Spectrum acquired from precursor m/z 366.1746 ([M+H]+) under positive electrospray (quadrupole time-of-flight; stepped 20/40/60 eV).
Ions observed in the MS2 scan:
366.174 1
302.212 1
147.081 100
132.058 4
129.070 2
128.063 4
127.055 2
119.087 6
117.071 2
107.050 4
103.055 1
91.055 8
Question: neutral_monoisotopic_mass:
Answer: 365.1661
Question: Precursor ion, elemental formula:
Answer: C19H28NO4S+
Question: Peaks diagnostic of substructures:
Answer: 107.050 = hydroxybenzyl; 91.055 = benzyl/tropylium
Question: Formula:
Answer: C19H27NO4S
Question: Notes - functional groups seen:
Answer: sulfonamide; benzene ring; pyrrolidine
Question: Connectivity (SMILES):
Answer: CCOC1CC2(CCN(S(=O)(=O)CCc3ccc4c(c3)CCO4)C2)C1
